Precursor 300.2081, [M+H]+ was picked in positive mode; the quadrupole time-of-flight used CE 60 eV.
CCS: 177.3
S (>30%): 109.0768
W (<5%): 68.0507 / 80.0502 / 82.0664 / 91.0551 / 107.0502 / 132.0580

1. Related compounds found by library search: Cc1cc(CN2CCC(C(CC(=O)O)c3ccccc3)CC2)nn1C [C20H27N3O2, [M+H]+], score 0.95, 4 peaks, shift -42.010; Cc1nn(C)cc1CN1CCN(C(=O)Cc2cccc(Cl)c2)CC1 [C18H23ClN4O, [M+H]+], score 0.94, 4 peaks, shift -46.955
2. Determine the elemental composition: C18H25N3O
3. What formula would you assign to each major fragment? 109.0768 C6H9N2+; 107.0502 C7H7O+
4. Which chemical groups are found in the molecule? tertiary amine; benzene ring; pyrrolidine; pyrazole
5. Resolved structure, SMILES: CCOc1ccc(C2CCCN2Cc2cc(C)nn2C)cc1
